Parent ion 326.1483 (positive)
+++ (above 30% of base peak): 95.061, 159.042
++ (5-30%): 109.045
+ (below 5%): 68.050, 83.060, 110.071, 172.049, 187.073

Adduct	[M+H]+
Candidate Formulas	C18H22ClF2N (+0.4 ppm), C16H18F3N3O (+2.5 ppm), C14H15N9O (+3.3 ppm), C14H23N5S2 (+4.7 ppm), C11H25ClN5O2P (-7.4 ppm); 37 CHNOPSFCl formulas within 10 ppm
Formula	C16H18F3N3O
Fragments	110.071 C5H8N3+; 109.045 C7H6F+; 95.061 C5H7N2+; 83.060 C4H7N2+; 68.050 C4H6N+
Smiles	Cn1cc(CNC(=O)C(C)(C)c2cccc(C(F)(F)F)c2)cn1
Name	2-methyl-N-[(1-methyl-1H-pyrazol-4-yl)methyl]-2-[3-(trifluoromethyl)phenyl]propanamide
Instrument	Bruker timsTOF Pro 2
Collision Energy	60 eV
Ccs	169.8
